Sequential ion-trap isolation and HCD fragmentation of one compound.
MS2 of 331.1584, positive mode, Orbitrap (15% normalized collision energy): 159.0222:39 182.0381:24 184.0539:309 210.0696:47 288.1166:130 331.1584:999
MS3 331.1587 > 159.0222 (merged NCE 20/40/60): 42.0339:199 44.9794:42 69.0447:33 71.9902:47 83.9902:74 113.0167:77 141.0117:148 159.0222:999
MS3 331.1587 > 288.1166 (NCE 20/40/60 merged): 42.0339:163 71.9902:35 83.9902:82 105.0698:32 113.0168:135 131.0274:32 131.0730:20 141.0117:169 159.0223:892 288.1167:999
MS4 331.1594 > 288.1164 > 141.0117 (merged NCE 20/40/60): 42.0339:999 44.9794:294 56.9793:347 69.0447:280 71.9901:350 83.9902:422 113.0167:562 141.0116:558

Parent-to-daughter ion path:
C17H23N4OS+ -(C2H5N)-> C15H18N3OS+ -(C10H13N)-> C5H5N2OS+
Q: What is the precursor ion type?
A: [M+H]+
Q: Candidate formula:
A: C17H22N4OS
Q: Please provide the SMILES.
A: CNc1nc(C(=O)N2CCN(c3cccc(C)c3C)CC2)cs1
